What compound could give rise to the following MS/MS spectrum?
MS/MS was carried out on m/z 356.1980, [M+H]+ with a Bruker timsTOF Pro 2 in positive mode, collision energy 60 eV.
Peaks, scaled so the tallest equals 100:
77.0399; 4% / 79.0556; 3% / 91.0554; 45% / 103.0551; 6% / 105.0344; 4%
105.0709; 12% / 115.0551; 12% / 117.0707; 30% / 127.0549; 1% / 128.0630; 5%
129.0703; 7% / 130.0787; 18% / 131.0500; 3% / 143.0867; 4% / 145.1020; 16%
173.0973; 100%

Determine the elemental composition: C20H25N3O3. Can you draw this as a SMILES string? Cc1nnc(C2CN(C(=O)c3ccc(C4CCCC4)cc3)CC(C)O2)o1.
